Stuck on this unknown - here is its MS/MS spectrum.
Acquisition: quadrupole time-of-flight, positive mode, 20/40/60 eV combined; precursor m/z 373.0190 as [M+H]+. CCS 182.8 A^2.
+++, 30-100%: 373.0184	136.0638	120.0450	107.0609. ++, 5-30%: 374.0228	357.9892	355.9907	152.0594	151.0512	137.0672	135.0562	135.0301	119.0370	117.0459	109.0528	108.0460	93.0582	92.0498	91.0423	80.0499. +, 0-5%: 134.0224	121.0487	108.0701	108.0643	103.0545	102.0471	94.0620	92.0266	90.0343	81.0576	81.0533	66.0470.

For [M+H]+ the neutral molecule weighs 373.0190 - 1.0073 = 372.0117.
At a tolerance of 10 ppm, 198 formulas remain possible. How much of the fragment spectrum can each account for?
C13H13ClN4O3S2 -0.1 ppm, 96%
C10H7F2N8O2PS -0.3 ppm, 96%
C12H13N4O4PS2 +0.4 ppm, 96%
C11H9FN6O4S2 +1.7 ppm, 96%
C15H14Cl2N2O3S +4.0 ppm, 93%
No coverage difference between C15H14Cl2N2O3S and C13H13ClN4O3S2 was observed; formula = C15H14Cl2N2O3S (+4.0 ppm, RDBE 9).
So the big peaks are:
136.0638 C7H8N2O+, loss of C8H7Cl2O2S
120.0450 C7H6NO+, loss of C8H9Cl2NO2S
107.0609 C6H7N2+, loss of C9H8Cl2O3S
93.0582 C6H7N+, loss of C9H8Cl2NO3S
91.0423 C6H5N+, loss of C9H10Cl2NO3S
Fragments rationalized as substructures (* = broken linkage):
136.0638 *Nc1cccc(C(N)=O)c1
120.0450 *c1cccc(C(N)=O)c1
93.0582 *Nc1cccc(*)c1
91.0423 *Nc1cccc(*)c1
Compound: S(=O)(=O)(Nc1cccc(C(N)=O)c1)c1c(C)c(Cl)cc(C)c1Cl; Formula: C15H14Cl2N2O3S
